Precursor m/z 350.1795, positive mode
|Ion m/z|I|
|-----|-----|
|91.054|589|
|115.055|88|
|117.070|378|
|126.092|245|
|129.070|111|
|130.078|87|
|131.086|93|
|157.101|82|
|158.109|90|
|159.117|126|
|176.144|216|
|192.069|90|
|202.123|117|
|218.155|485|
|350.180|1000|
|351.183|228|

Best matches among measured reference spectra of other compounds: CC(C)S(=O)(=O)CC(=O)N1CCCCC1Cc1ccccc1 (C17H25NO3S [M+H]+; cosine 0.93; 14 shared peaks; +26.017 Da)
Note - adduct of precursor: [M+H]+
Deduce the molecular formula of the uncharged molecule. C19H27NO3S
Proposed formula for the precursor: C19H28NO3S+
Determine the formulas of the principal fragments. 218.155 C14H20NO+; 117.070 C9H9+; 91.054 C7H7+
Which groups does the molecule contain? amide; sulfone; benzene ring; piperidine
Suggested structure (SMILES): c1(CC2CCCCN2C(=O)CS(=O)(=O)C2CCCC2)ccccc1
Instrument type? Bruker timsTOF Pro 2
Energy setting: stepped 20/40/60 eV
CCS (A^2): 178.3
